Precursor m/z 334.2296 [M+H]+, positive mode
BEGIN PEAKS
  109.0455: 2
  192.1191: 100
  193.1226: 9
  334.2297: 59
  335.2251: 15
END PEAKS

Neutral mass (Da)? 333.2216
Possible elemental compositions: C21H32ClN (0.0 ppm), C19H28FN3O (+2.0 ppm), C17H33FNO2P (-2.9 ppm), C19H31N3S (-4.6 ppm), C16H32FN3OS (-8.1 ppm); 13 CHNOPSFCl formulas within 10 ppm
Predicted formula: C19H28FN3O
Double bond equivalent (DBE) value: 7
Structure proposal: CNCC1CCN(C(=O)C2CCCCN2Cc2ccc(F)cc2)C1
MS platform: Bruker timsTOF Pro 2
Which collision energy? 20 eV
CCS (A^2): 182.9
